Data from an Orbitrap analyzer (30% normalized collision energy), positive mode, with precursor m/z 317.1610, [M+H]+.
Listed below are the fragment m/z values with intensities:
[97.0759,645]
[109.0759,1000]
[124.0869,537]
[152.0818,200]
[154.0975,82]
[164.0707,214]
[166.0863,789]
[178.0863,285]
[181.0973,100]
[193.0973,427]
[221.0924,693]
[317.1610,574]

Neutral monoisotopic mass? 316.1535
Formula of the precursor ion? C16H21N4O3+
Peak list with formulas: 221.0924 C11H13N2O3+; 166.0863 C9H12NO2+; 124.0869 C6H10N3+; 109.0759 C6H9N2+; 97.0759 C5H9N2+
For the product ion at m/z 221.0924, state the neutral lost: C5H8N2
Formula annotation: C16H20N4O3
Identify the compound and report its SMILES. COc1ccc(C=NNC(=O)Cn2nc(C)cc2C)c(OC)c1
